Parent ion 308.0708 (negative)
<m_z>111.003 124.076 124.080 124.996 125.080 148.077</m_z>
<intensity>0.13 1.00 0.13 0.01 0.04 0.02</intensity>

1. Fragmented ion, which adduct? [M-H]-
2. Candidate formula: C13H15N3O4S
3. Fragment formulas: 124.076 C7H10NO-; 111.003 C4H3N2S-
4. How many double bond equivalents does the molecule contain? 8
5. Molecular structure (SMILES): CC(C)(C)c1cc(C(=O)NCc2nc(C(=O)O)cs2)no1
6. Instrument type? Bruker timsTOF Pro 2
7. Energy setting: 40 eV
8. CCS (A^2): 174.1
